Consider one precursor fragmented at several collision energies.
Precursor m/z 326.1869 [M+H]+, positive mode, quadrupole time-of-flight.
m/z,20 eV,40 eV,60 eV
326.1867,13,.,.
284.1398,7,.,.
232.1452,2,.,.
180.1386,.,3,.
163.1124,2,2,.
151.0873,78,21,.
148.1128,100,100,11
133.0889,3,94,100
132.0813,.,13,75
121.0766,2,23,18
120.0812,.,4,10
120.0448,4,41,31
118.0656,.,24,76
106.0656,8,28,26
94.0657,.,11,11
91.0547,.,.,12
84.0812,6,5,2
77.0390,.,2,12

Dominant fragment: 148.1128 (C10H14N+) at low energy, 133.0889 (C9H11N+) at high energy.
{"formula": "C19H23N3O2", "smiles": "CNC(=O)c1ccc(NC(=O)CNc2ccccc2C(C)C)cc1"}
